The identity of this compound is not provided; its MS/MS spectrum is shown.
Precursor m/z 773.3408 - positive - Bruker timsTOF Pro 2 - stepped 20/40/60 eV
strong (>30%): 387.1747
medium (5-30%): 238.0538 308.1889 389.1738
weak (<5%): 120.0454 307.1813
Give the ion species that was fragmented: [2M+H]+. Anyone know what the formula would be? C21H26N2O3S. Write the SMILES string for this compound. CCCCN(C(=O)c1ccc2c(c1)CCCN2S(C)(=O)=O)c1ccccc1. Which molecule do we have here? N-butyl-1-methanesulfonyl-N-phenyl-1,2,3,4-tetrahydroquinoline-6-carboxamide.
